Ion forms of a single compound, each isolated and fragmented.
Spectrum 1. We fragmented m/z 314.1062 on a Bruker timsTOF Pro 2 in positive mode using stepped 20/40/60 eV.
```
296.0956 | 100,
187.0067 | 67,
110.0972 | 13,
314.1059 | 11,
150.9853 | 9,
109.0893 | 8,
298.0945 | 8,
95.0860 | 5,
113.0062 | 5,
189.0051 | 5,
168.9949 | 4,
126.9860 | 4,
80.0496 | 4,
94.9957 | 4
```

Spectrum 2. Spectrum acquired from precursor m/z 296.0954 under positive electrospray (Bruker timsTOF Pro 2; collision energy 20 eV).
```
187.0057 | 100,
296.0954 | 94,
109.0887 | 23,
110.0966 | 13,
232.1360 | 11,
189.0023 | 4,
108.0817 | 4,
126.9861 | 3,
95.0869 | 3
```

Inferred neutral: 313.0989 from 314.1062 as [M+H]+, 313.0987 from 296.0954 as [M+H-H2O]+
{"formula": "C14H19NO5S", "fragments": "from the [M+H-H2O]+ precursor, 187.0057 C7H7O4S+, 126.9861 C5H3O2S+, 110.0966 C7H12N+, 109.0887 C7H11N+, 108.0817 C7H10N+", "smiles": "c1(C)oc(C)c(C(=O)O)c1S(=O)(=O)N1CC2CCCC2C1"}
